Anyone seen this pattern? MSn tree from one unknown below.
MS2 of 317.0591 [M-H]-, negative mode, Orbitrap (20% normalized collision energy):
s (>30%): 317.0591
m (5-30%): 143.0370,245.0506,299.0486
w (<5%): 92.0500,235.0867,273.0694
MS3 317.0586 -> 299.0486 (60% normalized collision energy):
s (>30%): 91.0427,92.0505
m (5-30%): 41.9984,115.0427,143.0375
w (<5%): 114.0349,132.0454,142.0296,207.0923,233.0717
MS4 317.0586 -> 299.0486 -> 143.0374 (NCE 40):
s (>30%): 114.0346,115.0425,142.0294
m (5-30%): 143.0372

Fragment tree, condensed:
C15H13N2O4S- -(H2O)-> C15H11N2O3S- -(C6H6NO2S)-> C9H5NO-
Neutral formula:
C15H14N2O4S
Known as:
Belinostat
What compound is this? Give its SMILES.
O=C(C=Cc1cccc(S(=O)(=O)Nc2ccccc2)c1)NO
